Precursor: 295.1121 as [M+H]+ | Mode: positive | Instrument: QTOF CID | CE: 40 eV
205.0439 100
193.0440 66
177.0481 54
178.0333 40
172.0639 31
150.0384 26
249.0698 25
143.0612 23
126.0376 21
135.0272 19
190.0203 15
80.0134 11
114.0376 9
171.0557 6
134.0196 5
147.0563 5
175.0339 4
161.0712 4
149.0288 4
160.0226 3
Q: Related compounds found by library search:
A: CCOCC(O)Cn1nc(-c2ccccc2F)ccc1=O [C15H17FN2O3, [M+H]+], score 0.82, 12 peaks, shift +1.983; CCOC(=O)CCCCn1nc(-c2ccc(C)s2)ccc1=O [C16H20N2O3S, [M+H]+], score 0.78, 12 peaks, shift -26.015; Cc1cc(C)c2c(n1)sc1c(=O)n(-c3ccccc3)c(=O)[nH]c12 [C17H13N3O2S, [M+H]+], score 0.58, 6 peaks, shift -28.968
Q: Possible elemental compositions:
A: C14H16ClFN4 (+0.2 ppm), C14H18N2O3S (+3.4 ppm), C13H20ClFO4 (+4.8 ppm), C11H16F2N2O5 (+7.1 ppm); 38 CHNOPSFCl formulas within 10 ppm
Q: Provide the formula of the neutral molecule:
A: C14H18N2O3S
Q: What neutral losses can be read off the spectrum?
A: C2H6O (ethanol) to 249.0698
Q: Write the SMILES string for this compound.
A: CCOCC(O)Cn1nc(-c2ccc(C)s2)ccc1=O
